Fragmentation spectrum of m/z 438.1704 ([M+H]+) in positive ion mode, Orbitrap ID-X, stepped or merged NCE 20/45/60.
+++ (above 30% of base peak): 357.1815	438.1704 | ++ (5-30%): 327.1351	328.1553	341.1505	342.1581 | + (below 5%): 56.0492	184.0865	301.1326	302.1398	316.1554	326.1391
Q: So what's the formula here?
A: C21H23N7O2S
Q: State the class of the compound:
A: Amines
Q: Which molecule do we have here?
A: Pazopanib
Q: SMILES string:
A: Cc1ccc(Nc2nccc(N(C)c3ccc4c(C)n(C)nc4c3)n2)cc1S(N)(=O)=O
